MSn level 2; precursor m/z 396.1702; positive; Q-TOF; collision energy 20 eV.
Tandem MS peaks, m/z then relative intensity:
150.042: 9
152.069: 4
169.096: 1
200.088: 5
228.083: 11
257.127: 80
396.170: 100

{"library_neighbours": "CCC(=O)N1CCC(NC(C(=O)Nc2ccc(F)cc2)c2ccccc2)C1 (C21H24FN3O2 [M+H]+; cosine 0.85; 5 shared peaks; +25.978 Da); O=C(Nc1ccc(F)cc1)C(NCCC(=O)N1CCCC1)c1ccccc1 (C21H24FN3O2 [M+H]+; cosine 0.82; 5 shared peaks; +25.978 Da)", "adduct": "[M+H]+", "neutral_mass": "395.1621", "candidate_formulas": "C20H21F4N3O (+2.1 ppm), C18H26FN5S2 (+3.9 ppm), C20H21N5O4 (+9.0 ppm); 100 CHNOPSFCl formulas within 10 ppm", "formula": "C20H21F4N3O", "groups": "amide; secondary amine; tertiary amine; benzene ring; pyrrolidine; trifluoromethyl; aryl fluoride", "smiles": "O=C(Nc1ccc(F)cc1)C(NC1CCN(CC(F)(F)F)C1)c1ccccc1", "name": "N-(4-fluorophenyl)-2-phenyl-2-{[1-(2,2,2-trifluoroethyl)pyrrolidin-3-yl]amino}acetamide"}
